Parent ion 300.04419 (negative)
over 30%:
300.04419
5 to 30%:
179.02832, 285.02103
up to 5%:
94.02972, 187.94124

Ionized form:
[M-H]-
Give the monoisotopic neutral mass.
301.0521
Best-fit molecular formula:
C14H11N3O3S
Which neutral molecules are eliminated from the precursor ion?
CH3 (a methyl radical) to 285.02103
Give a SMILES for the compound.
COc1ccc2nc(Nc3ncccc3C(=O)O)sc2c1
MS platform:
Orbitrap ID-X
Collision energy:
NCE 20%
